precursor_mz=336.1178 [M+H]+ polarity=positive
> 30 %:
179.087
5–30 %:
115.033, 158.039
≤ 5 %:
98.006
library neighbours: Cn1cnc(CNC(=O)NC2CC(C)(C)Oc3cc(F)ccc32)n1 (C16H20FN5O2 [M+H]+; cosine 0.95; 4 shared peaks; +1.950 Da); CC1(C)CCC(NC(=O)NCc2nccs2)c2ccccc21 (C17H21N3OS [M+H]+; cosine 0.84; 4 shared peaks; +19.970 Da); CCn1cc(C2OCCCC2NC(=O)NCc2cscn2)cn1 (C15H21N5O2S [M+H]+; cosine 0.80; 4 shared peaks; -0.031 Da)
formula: C16H18FN3O2S
fragments: 179.087 C11H12FO+; 115.033 C4H7N2S+; 98.006 C4H4NS+
smiles: CC1(C)CC(NC(=O)NCc2cscn2)c2ccc(F)cc2O1
instrument: Bruker timsTOF Pro 2
collision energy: 20 eV
ccs: 176.7
